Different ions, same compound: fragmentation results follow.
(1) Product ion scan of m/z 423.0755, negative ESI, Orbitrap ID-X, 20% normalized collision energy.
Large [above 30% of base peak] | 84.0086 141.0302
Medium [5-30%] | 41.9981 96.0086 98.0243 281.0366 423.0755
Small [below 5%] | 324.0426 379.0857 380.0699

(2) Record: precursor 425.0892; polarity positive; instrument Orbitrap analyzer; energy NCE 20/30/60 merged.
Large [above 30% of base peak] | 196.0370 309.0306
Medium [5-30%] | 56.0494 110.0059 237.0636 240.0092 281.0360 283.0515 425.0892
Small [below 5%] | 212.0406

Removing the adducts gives 424.0828 from 423.0755 as [M-H]-, 424.0819 from 425.0892 as [M+H]+.
formula	C18H15F3N4O3S
fragments	from the [M-H]- precursor, 281.0366 C13H8F3N2S-, 98.0243 C4H4NO2-, 96.0086 C4H2NO2-, 84.0086 C3H2NO2-, 41.9981 CNO-
smiles	Cc1nn(-c2cccc(C(F)(F)F)c2)c2sc(C(=O)NCC3CNC(=O)O3)cc12
